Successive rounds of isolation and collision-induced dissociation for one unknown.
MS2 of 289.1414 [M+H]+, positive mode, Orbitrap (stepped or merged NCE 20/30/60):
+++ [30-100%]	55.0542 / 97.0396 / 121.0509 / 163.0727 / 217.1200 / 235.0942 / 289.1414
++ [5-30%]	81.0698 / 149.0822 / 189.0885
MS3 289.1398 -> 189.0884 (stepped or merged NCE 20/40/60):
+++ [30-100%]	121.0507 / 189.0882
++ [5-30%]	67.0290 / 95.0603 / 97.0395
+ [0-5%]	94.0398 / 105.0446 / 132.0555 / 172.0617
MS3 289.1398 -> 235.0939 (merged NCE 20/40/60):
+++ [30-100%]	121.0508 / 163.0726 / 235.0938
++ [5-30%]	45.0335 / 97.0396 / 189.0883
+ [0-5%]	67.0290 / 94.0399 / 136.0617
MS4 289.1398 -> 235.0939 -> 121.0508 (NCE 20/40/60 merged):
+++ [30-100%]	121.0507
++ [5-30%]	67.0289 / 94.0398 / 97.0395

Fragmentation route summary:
C13H17N6O2+ -(C5H8O2)-> C8H9N6+
C13H17N6O2+ -(C4H6)-> C9H11N6O2+ -(C4H6N2O2)-> C5H5N4+
FORMULA	C13H16N6O2
SMILES	CC(OCC1CC1)C(=O)Nc1ncnn1-c1ncccn1
